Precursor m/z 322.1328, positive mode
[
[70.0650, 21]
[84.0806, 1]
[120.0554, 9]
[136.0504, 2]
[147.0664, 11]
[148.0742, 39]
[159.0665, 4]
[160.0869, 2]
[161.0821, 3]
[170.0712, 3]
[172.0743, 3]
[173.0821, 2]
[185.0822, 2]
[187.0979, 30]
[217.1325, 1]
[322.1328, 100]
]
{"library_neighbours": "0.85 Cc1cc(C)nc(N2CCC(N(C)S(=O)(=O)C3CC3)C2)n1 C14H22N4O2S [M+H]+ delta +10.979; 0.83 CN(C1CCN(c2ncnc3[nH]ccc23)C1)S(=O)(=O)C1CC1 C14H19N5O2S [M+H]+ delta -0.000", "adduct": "[M+H]+", "neutral_mass": "321.1259", "candidate_formulas": "C14H19N5O2S (-1.3 ppm), C8H18F3N5O5 (-1.5 ppm), C11H17F2N5O4 (+2.1 ppm), C13H23NO6S (+2.8 ppm), C7H22ClFN7O2P (+3.1 ppm); 22 CHNOPSFCl formulas within 5 ppm", "formula": "C14H19N5O2S", "fragments": "187.0979 C10H11N4+; 148.0742 C7H8N4+; 70.0650 C4H8N+", "instrument": "Orbitrap ID-X", "collision_energy": "stepped or merged NCE 20/45/60"}
